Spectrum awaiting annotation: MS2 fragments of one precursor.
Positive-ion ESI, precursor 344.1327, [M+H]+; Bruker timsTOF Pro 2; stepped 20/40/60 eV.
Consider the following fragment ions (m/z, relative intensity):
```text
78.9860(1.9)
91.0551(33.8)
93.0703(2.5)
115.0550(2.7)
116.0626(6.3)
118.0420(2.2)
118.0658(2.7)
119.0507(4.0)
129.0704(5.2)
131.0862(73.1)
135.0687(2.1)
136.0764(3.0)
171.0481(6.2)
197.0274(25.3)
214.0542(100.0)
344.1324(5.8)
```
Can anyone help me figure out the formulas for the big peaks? 214.0542 C9H12NO3S+, 197.0274 C9H9O3S+, 171.0481 C8H11O2S+, 131.0862 C10H11+, 129.0704 C10H9+, 119.0507 C8H7O+, 116.0626 C9H8+, 91.0551 C7H7+. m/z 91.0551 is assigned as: C7H7+. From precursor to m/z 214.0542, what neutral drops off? C10H10. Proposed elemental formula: C19H21NO3S. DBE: 10. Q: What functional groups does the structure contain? amide; benzene ring. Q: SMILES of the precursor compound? Cc1ccc(C(=O)NC2(C)Cc3ccccc3C2)cc1S(C)(=O)=O.
